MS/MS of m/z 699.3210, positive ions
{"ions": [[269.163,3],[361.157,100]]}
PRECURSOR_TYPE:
[2M+Na]+
What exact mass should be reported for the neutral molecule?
338.1664
Write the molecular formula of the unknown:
C17H26N2O3S
Putative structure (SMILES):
Cc1ccc(C)c(N(C(=O)CCN2CCCS2(=O)=O)C(C)C)c1
Can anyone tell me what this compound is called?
N-(2,5-dimethylphenyl)-3-(1,1-dioxo-1lambda6,2-thiazolidin-2-yl)-N-(propan-2-yl)propanamide
Which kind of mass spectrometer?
Bruker timsTOF Pro 2
Collision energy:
20/40/60 eV combined
CCS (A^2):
262.8
